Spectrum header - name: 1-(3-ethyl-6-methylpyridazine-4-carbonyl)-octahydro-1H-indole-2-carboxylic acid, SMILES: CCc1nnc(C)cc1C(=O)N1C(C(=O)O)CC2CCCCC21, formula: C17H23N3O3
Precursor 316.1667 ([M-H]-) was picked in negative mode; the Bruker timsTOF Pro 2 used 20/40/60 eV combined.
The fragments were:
316.167 / 100
272.178 / 54
121.077 / 43
244.175 / 12
270.162 / 8
188.083 / 6
231.151 / 3
242.165 / 3
CCS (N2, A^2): 177.4
